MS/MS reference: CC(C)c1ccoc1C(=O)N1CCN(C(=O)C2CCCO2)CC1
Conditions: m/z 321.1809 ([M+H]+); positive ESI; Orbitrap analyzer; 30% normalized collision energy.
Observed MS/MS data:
strong (>30%): 71.0488 [C4H7O+] 137.0594 [C8H9O2+] 223.1442 [C12H19N2O2+]
weak (<5%): 91.0538 [C7H7+] 109.0644 [C7H9O+] 113.0706 [C5H9N2O+] 180.1019 [C10H14NO2+] 188.0819 [C12H12O2+]
